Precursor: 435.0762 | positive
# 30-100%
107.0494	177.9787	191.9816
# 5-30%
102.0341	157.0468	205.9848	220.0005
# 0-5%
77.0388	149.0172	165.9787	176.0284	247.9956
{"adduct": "[M+H]+", "candidate_formulas": "C19H8F2N8O3 (+0.4 ppm), C19H16F2N4O2S2 (+1.5 ppm), C16H21Cl2N4O4P (+2.7 ppm), C12H23ClF3O9P (-7.2 ppm); 341 CHNOPSFCl formulas within 10 ppm", "formula": "C19H16F2N4O2S2", "fragments": "107.0494 C7H7O+; 77.0388 C6H5+", "diagnostic_ions": "107.0494 = hydroxybenzyl; 77.0388 = phenyl", "smiles": "CN(Cc1ccc(OC(F)F)cc1)C(=O)CSc1nnc2sc3ccccc3n12", "instrument": "Bruker timsTOF Pro 2", "collision_energy": "60 eV", "ccs": "193.9"}
